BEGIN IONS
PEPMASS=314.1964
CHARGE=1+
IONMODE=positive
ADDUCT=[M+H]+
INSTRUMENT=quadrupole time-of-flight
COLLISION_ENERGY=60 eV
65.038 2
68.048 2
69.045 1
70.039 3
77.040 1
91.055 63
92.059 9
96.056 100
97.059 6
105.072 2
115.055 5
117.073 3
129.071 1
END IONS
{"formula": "C17H23N5O", "smiles": "CC(NC(=O)NC(c1ccccc1)C1CCCC1)c1nc[nH]n1"}
